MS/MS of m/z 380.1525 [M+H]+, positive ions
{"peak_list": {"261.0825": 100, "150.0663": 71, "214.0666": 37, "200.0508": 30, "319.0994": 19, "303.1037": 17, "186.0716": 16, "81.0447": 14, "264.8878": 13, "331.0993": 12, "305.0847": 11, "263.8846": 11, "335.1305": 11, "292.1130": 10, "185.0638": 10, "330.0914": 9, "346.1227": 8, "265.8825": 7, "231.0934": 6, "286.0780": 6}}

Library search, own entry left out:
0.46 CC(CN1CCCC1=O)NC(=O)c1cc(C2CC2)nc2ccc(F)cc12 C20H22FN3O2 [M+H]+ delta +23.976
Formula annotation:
C20H18FN5O2
Precursor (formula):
C20H19FN5O2+
Identify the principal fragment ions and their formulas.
319.0994 C18H12FN4O+; 303.1037 C18H12FN4+; 214.0666 C13H9FNO+; 200.0508 C12H7FNO+; 150.0663 C7H8N3O+
What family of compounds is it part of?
Organoheterocyclic compounds > Pyridines and derivatives > Phenylpyridines
Canonical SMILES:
COc1cccc(-c2cc(F)ccc2C2Cc3nc(N)nc(C)c3C(=O)N2)n1
Which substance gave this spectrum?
NVP-HSP990
MS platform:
Orbitrap ID-X
CE:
NCE 60
